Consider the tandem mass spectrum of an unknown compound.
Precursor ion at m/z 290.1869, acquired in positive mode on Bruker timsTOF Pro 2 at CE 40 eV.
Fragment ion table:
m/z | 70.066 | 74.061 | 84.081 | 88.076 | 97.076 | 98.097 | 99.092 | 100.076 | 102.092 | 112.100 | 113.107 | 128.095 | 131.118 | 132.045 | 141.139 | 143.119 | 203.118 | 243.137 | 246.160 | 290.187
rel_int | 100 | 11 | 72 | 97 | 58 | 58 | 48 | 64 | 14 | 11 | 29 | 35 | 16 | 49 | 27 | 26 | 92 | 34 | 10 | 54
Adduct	[M+H]+
Formula	C16H23N3O2
Smiles	N#Cc1ccc(OCCCN2CCN(CCO)CC2)cc1
